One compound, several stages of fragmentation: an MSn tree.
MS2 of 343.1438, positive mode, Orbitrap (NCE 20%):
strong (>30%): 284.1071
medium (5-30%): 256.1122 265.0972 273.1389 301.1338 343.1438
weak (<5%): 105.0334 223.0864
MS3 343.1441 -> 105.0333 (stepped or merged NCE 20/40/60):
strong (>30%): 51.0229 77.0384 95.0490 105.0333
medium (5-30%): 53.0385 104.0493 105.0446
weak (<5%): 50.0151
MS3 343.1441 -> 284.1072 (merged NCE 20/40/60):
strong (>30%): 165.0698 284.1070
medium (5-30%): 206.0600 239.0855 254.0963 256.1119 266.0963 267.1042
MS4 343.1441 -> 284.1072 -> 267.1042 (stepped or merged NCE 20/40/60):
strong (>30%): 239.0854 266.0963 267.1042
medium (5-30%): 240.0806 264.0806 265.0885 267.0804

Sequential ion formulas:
C22H19N2O2+ -(C15H14N2O)-> C7H5O+
C22H19N2O2+ -(C2H5NO)-> C20H14NO+ -(HO)-> C20H13N+
adduct	[M+H]+
formula	C22H18N2O2
smiles	c1(C2(c3ccccc3)OC(C)=NN(c3ccccc3)C2=O)ccccc1
name	2-methyl-4,6,6-triphenyl-4H-1,3,4-oxadiazin-5(6H)-one
